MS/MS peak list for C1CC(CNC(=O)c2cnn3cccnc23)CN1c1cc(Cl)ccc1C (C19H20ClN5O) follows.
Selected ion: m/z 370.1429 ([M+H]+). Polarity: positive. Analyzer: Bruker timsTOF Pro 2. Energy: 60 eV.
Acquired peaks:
| 91.0297 | 6 |,
| 118.0407 | 21 | [C6H4N3+],
| 146.0354 | 100 | [C7H4N3O+]
